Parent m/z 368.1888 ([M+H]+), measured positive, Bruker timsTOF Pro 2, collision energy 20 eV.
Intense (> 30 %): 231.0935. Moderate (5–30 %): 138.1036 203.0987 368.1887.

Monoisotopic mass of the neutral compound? 367.1808
Formula: C20H22FN5O
Which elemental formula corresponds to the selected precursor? C20H23FN5O+
Top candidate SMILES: CC1CC1c1cc(NC(=O)C2CCN(c3ccc(C#N)cc3F)CC2)[nH]n1
